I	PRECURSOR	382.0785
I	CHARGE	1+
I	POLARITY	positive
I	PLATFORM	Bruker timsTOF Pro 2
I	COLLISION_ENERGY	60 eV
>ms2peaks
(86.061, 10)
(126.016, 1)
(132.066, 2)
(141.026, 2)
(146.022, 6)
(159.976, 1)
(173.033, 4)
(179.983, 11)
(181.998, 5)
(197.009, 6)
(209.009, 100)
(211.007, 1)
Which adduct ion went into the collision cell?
[M+H]+
Monoisotopic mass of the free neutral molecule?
381.0703
What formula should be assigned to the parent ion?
C14H16ClF3N3O4+
List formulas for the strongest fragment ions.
209.009 C7H5ClF3N2+, 179.983 C6H2ClF3N+, 86.061 C4H8NO+
m/z 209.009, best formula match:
C7H5ClF3N2+
Determine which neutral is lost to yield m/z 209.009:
C7H11NO4
Elemental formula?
C14H15ClF3N3O4
RDBE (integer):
7
Which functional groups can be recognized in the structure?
carboxylic acid; amide; aniline nitrogen; pyridine; morpholine; trifluoromethyl; aryl chloride
Canonical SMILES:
O=C(O)C1CN(C(=O)CCNc2ncc(C(F)(F)F)cc2Cl)CCO1
